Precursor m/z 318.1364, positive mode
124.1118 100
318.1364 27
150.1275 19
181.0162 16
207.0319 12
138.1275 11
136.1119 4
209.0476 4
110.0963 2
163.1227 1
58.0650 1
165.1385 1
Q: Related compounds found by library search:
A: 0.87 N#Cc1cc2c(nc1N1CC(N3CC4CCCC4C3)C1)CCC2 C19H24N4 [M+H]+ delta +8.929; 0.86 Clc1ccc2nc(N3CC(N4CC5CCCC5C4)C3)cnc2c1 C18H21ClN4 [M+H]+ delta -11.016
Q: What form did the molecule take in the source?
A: [M+H]+
Q: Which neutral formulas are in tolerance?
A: C17H20ClN3O (-1.2 ppm), C11H21F2NO7 (+1.6 ppm), C14H23NO5S (-1.8 ppm), C14H21ClFN3O2 (-4.8 ppm); 18 CHNOPSFCl formulas within 5 ppm
Q: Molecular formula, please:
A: C17H20ClN3O
Q: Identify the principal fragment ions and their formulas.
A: 209.0476 C10H10ClN2O+, 207.0319 C10H8ClN2O+, 181.0162 C8H6ClN2O+, 150.1275 C10H16N+, 138.1275 C9H16N+, 136.1119 C9H14N+, 124.1118 C8H14N+
Q: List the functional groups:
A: tertiary amine, benzene ring, pyrrolidine, aryl chloride
Q: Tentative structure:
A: C1(N2CC3CCCC3C2)CN(c2nc3cc(Cl)ccc3o2)C1
Q: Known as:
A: 5-chloro-2-(3-{octahydrocyclopenta[c]pyrrol-2-yl}azetidin-1-yl)-1,3-benzoxazole
Q: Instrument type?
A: Orbitrap ID-X
Q: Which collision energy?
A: NCE 30
